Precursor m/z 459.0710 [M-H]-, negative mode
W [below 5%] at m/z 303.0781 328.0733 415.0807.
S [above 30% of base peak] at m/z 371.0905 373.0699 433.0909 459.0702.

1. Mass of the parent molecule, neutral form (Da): 460.0794
2. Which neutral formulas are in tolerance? C20H25ClO6S2 (+0.4 ppm), C19H9FN10O4 (-2.1 ppm), C25H16O9 (-2.5 ppm), C22H11ClF2N8 (+4.2 ppm); 211 CHNOPSFCl formulas within 5 ppm
3. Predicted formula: C25H16O9
4. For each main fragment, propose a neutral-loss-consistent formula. 373.0699 C22H13O6-, 371.0905 C23H15O5-
5. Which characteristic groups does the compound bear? carboxylic acid; ester; lactone; benzene ring
6. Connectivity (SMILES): CC(=O)Oc1ccc2c(c1)Oc1cc(OC(C)=O)ccc1C21OC(=O)c2cc(C(=O)O)ccc21
7. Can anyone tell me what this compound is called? 5-Carboxyfluorescein diacetate
8. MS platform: Orbitrap ID-X
9. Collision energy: 20% (normalized)
